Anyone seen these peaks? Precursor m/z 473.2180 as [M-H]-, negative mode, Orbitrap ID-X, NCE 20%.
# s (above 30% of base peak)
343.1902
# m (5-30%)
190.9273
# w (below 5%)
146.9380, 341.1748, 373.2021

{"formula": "C26H34O8", "fragments": "343.1902 C21H27O4-", "rdbe": "10", "smiles": "CC1CC2C(C(O)CC3(C)C2CCC3(O)C(=O)COC(=O)CCC(=O)O)C2(C)C=CC(=O)C=C12", "name": "Methylprednisolone hemisuccinate"}
